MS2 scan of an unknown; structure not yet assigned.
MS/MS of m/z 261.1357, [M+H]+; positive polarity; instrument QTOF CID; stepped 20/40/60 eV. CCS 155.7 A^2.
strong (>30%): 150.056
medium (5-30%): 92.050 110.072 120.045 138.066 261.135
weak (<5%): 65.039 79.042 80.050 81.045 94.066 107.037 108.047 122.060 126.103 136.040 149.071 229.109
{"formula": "C13H16N4O2", "smiles": "COc1nc(C)ccc1C(=O)N(C)c1ccn(C)n1"}
